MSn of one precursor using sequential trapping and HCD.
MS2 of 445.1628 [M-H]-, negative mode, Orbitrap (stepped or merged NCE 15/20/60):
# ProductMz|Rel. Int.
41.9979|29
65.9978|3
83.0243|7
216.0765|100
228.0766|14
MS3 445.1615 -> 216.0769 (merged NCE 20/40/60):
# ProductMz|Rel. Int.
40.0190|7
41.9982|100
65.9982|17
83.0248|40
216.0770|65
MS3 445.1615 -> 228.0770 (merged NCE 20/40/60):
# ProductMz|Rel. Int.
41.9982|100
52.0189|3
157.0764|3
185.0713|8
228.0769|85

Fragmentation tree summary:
C23H21N6O4- -(C12H11N3O2)-> C11H10N3O2-
C23H21N6O4- -(C11H11N3O2)-> C12H10N3O2-
Question: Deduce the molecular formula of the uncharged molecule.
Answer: C23H22N6O4
Question: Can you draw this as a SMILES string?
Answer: Nc1c(Cc2c(N)n(Cc3ccccc3)c(=O)[nH]c2=O)c(=O)[nH]c(=O)n1Cc1ccccc1
